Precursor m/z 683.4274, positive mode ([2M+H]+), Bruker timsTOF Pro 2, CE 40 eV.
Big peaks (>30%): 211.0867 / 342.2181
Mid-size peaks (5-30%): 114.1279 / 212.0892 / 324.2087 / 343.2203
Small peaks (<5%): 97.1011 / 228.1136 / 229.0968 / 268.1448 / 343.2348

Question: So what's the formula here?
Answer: C20H27N3O2
Question: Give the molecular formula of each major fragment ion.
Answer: 342.2181 C20H28N3O2+; 324.2087 C20H26N3O+; 211.0867 C13H11N2O+
Question: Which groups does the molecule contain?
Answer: amide, alcohol, aniline nitrogen, benzene ring, pyridine
Question: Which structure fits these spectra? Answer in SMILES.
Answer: CCC(NC(=O)c1cccc(NCc2ccccn2)c1)C(O)C(C)C
